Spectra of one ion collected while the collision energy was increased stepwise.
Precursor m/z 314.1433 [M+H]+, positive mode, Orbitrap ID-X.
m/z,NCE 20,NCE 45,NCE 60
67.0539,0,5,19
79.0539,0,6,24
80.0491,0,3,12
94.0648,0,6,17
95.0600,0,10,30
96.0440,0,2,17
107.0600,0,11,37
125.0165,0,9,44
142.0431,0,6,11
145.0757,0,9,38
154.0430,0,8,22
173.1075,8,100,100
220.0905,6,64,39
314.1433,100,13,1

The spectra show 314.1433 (C16H20N5S+) as the strongest signal at low energy, with 173.1075 (C11H13N2+) taking its place at high energy.
{"fragments": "220.0905 C11H14N3S+, 173.1075 C11H13N2+, 154.0430 C6H8N3S+, 145.0757 C9H9N2+, 142.0431 C5H8N3S+, 125.0165 C5H5N2S+, 107.0600 C6H7N2+, 95.0600 C5H7N2+", "formula": "C16H19N5S", "smiles": "c1ccc(N2CC3CCN(c4nnc(C5CC5)s4)C3C2)nc1"}
